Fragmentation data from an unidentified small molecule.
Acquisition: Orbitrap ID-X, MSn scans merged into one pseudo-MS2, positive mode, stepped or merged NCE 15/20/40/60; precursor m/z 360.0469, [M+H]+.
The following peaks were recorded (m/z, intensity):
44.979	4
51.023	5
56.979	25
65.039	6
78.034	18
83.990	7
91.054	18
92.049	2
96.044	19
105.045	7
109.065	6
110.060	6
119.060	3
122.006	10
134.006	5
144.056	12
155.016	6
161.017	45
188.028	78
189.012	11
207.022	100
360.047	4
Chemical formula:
C16H13N3O3S2
Tentative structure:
c1cc(S(=O)(=O)NC(=O)c2csc(-c3ccccn3)n2)ccc1C
